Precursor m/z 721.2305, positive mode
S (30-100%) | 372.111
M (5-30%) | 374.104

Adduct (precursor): [2M+Na]+
What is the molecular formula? C15H19N5O3S
Instrument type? Bruker timsTOF Pro 2
Collision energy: 20 eV
Collision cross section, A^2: 263.0
